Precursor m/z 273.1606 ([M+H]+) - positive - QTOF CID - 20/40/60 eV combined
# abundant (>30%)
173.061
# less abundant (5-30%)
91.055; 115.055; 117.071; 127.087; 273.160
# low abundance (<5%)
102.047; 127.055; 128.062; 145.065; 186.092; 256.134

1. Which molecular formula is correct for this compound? C16H20N2O2
2. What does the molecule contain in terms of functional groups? amide; primary amine; benzene ring; pyrrolidine; furan
3. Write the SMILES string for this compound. Cc1c(C(=O)N2CCC(CN)C2)oc2c(C)cccc12
4. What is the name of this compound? 1-[1-(3,7-dimethyl-1-benzofuran-2-carbonyl)pyrrolidin-3-yl]methanamine
